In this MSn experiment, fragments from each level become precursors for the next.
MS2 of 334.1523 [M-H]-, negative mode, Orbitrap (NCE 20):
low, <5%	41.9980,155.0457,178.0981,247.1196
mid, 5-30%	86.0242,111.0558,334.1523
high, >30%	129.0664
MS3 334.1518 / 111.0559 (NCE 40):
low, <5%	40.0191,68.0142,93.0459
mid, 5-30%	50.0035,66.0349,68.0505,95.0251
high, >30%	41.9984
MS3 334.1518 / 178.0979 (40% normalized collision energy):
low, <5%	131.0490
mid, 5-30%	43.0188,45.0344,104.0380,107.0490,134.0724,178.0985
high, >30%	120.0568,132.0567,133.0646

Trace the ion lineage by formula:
C15H20N5O4-, minus C10H13N3O3 gives C5H7N2O-
C15H20N5O4-, minus C6H8N2O3 gives C9H12N3O-
Give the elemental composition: C15H21N5O4. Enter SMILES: C1CN(c2ccc(NC(=O)N3CCOC(C(N)=O)C3)cn2)CCO1. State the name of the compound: N4-[6-(morpholin-4-yl)pyridin-3-yl]morpholine-2,4-dicarboxamide.
